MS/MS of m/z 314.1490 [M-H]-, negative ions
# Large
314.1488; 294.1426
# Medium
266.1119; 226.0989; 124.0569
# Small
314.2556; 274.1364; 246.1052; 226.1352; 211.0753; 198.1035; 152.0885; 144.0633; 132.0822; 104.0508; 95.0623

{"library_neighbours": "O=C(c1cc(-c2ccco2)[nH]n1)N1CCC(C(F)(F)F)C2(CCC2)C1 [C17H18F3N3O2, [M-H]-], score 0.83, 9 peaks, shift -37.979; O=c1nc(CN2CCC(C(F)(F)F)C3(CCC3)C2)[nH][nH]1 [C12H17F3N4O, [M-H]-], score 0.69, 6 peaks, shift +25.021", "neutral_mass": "315.1558", "formula": "C15H20F3N3O", "precursor_ion": "C15H19F3N3O-", "neutral_losses": "FH (hydrogen fluoride) to 294.1426", "smiles": "Cc1nc(C(=O)N2CCC(C(F)(F)F)C3(CCC3)C2)c(C)[nH]1", "instrument": "Bruker timsTOF Pro 2", "collision_energy": "20/40/60 eV combined", "ccs": "169.7"}
